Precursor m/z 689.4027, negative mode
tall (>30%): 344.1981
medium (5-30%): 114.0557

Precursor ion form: [2M-H]-. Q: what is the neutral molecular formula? C19H27N3O3. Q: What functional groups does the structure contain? carboxylic acid; amide; tertiary amine; aniline nitrogen; benzene ring; piperazine; pyrrolidine. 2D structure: Cc1cccc(N2CCN(CCC(=O)N3CCCC3C(=O)O)CC2)c1. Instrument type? Bruker timsTOF Pro 2. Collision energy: 40 eV. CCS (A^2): 257.3.
